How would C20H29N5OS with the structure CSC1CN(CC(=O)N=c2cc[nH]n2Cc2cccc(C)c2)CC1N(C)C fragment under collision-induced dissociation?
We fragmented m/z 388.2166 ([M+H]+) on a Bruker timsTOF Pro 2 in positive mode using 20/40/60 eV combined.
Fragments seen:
m/e: 77.039 79.055 80.050 105.070 184.112 295.155 343.159 388.217
I(rel): 0.06 0.06 0.09 1.00 0.07 0.27 0.37 0.36
CCS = 191.7
